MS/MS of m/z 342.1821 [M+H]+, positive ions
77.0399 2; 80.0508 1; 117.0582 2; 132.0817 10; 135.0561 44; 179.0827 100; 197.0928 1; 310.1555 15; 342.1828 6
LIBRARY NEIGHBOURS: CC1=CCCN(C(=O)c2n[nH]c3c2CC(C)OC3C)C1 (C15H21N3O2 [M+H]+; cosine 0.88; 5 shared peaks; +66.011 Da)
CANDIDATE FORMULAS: C14H26F3N3OS (-0.1 ppm), C19H23N3O3 (+2.6 ppm), C16H27N3O3S (-7.3 ppm); 41 CHNOPSFCl formulas within 10 ppm
FORMULA: C19H23N3O3
NAME: rac-1-[(5R,7S)-5,7-dimethyl-1H,4H,5H,7H-pyrano[3,4-c]pyrazole-3-carbonyl]-3-methoxy-3-phenylazetidine
SMILES: COC1(c2ccccc2)CN(C(=O)c2n[nH]c3c2CC(C)OC3C)C1
INSTRUMENT: Bruker timsTOF Pro 2
COLLISION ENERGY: 20/40/60 eV combined
CCS: 185.6
